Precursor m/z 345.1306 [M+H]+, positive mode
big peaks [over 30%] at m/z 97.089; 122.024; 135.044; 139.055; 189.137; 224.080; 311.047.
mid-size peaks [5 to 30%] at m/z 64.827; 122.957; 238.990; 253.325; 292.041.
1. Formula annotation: C15H24N2O3S2
2. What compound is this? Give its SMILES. c1(CS(=O)C(C)(C)C)cccc(NS(=O)(=O)N2CCCC2)c1
3. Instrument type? Bruker timsTOF Pro 2
4. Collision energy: 40 eV
5. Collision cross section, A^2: 186.1
